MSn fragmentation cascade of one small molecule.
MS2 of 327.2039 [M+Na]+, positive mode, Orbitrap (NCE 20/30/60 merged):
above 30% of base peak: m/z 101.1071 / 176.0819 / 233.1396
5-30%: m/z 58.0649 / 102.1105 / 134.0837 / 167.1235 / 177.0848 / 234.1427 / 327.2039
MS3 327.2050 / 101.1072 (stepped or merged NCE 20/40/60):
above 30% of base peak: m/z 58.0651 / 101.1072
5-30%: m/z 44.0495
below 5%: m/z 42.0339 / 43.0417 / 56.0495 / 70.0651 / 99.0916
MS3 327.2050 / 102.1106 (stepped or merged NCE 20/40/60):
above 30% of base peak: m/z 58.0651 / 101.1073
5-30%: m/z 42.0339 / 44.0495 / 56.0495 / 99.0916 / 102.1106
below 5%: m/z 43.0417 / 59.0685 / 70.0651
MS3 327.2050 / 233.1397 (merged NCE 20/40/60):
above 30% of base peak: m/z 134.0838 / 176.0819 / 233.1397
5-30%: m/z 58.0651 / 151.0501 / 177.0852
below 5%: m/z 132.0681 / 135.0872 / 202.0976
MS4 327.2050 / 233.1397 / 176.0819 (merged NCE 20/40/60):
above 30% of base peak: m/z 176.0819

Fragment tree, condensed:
C18H28N2NaO2+, minus C13H15NaO2 gives C5H13N2+
{"formula": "C18H28N2O2", "smiles": "Cc1ccccc1C(C)(C)CNC(=O)NC1CCCOCC1", "name": "3-[2-methyl-2-(2-methylphenyl)propyl]-1-(oxepan-4-yl)urea"}
